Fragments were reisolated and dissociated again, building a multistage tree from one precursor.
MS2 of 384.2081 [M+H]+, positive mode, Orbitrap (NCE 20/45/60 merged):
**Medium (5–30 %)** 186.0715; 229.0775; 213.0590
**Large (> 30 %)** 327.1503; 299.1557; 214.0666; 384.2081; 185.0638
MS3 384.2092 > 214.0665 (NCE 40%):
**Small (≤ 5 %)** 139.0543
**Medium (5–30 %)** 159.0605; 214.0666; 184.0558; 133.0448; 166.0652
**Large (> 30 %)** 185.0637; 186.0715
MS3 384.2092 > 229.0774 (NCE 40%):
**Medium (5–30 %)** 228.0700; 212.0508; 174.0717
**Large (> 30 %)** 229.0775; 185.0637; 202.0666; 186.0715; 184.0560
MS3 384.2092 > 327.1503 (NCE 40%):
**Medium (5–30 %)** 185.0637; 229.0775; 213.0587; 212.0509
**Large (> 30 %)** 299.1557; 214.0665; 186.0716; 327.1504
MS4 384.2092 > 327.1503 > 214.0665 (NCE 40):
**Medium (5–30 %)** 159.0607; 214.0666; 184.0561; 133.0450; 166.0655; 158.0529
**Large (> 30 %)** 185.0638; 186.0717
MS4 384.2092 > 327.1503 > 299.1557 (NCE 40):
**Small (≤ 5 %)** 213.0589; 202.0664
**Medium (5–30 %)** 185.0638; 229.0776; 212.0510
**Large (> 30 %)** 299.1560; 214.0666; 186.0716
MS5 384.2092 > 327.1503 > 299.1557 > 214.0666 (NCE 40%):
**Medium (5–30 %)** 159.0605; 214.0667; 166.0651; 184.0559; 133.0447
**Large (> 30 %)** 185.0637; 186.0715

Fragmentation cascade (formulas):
C22H27FN3O2+ -(C9H18N2O)-> C13H9FNO+
C22H27FN3O2+ -(C9H17NO)-> C13H10FN2O+
C22H27FN3O2+ -(C3H7N)-> C19H20FN2O2+ -(C6H11NO)-> C13H9FNO+
C22H27FN3O2+ -(C3H7N)-> C19H20FN2O2+ -(CO)-> C18H20FN2O+ -(C5H11N)-> C13H9FNO+
FORMULA: C22H26FN3O2
SMILES: Cc1c(F)cc(C(=O)NC2CC2)cc1-c1ccc(C(=O)NCC(C)(C)C)cn1
NAME: Losmapimod
